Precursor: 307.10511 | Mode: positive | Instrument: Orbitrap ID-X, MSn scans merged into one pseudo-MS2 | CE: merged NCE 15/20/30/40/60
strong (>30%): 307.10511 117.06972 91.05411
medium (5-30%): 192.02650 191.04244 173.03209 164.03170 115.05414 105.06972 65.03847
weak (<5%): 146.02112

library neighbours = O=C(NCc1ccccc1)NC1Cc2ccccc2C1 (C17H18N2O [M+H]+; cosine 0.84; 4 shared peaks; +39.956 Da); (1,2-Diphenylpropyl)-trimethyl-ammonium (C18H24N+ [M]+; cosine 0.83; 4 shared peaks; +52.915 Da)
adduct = [M+H]+
neutral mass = 306.0980
formula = C16H13F3N2O
diagnostic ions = 91.05411 = benzyl/tropylium
smiles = FC(F)(F)c1ccc(C2=NC(Cc3ccccc3)CO2)nc1
